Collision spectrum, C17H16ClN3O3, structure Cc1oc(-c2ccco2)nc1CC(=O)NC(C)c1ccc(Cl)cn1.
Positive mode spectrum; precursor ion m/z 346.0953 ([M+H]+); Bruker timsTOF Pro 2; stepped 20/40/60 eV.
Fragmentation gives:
strong (>30%): 140.0265 162.0555 190.0506 346.0960
medium (5-30%): 94.0294 95.0134 104.0500 111.9954 157.0532 207.0770
weak (<5%): 69.0342 189.0661
CCS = 176.6
